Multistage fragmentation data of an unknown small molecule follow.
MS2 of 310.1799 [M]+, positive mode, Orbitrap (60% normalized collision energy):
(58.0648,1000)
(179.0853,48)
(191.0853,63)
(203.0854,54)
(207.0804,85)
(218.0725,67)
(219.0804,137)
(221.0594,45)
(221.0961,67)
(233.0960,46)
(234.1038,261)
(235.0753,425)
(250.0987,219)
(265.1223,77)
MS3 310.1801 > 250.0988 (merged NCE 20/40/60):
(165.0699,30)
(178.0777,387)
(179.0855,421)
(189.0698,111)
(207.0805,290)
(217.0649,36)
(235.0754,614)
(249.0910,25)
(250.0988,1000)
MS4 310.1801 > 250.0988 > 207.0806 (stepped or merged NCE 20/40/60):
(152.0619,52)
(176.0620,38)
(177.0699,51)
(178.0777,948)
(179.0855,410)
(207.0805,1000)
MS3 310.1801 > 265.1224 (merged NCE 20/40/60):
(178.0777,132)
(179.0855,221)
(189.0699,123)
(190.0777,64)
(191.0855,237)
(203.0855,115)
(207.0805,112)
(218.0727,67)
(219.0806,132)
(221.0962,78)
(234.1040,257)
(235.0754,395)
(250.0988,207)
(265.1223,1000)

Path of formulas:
C20H24NO2+ -(C3H10N)-> C17H14O2+ -(C2H3O)-> C15H11O+
C20H24NO2+ -(C2H7N)-> C18H17O2+
Question: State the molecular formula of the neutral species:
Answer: C20H24NO2+
Question: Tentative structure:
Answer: COc1cc2c3c(c1OC)-c1ccccc1CC3[N+](C)(C)CC2
Question: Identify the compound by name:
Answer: N-Methylnuciferine
